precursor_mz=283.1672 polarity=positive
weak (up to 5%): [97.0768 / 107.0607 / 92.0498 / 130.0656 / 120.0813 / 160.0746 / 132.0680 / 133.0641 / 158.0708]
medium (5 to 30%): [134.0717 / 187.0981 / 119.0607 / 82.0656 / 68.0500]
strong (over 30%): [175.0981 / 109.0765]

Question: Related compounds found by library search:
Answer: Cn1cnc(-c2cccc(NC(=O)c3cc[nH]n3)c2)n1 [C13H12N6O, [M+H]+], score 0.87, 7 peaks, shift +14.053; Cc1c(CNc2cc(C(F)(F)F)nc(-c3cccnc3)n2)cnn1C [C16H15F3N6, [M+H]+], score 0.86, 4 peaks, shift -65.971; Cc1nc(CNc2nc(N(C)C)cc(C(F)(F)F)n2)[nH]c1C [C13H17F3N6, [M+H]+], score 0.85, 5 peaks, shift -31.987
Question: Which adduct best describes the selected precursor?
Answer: [M+H]+
Question: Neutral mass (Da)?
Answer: 282.1593
Question: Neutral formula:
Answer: C15H18N6
Question: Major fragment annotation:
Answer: 187.0981 C10H11N4+; 175.0981 C9H11N4+; 109.0765 C6H9N2+
Question: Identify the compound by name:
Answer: N-[(3,5-dimethyl-1H-pyrazol-4-yl)methyl]-3-(1-methyl-1H-1,2,4-triazol-3-yl)aniline
Question: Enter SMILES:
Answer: Cc1n[nH]c(C)c1CNc1cccc(-c2ncn(C)n2)c1
Question: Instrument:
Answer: Bruker timsTOF Pro 2
Question: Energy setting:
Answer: 40 eV
Question: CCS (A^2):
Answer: 163.3
